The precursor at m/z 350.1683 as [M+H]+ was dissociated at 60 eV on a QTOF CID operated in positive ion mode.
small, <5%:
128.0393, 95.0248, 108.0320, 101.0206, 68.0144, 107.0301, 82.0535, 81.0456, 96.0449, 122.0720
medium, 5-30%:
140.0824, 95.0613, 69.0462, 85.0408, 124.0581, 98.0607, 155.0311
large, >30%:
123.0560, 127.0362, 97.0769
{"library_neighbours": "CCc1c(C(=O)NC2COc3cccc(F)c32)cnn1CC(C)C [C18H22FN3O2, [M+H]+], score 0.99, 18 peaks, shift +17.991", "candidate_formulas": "C18H21F2N3O2 (+2.4 ppm), C11H24N7O4P (-4.9 ppm), C14H27ClF3NO3 (-6.1 ppm), C17H23N3O5 (-7.9 ppm), C10H23N9O3S (-9.8 ppm); 52 CHNOPSFCl formulas within 10 ppm", "formula": "C18H21F2N3O2", "fragments": "140.0824 C6H10N3O+, 127.0362 C7H5F2+, 97.0769 C5H9N2+", "rdbe": "9", "smiles": "CCc1c(C(=O)NC2COc3cc(F)cc(F)c32)cnn1CC(C)C"}
